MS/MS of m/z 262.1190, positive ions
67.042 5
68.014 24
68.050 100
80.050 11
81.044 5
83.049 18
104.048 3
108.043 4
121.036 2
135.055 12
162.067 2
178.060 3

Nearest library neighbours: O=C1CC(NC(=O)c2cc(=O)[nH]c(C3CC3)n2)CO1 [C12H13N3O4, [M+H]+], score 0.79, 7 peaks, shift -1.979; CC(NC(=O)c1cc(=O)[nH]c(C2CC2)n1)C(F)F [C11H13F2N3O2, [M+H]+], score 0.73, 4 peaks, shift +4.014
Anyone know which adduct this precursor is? [M+H]+
Best-fit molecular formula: C13H15N3O3
Give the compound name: 2-cyclopropyl-N-(4-methylideneoxolan-3-yl)-6-oxo-1,6-dihydropyrimidine-4-carboxamide
Please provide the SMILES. C=C1COCC1NC(=O)c1cc(=O)[nH]c(C2CC2)n1
Which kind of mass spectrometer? Bruker timsTOF Pro 2
Collision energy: 60 eV
Collision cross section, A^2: 164.9
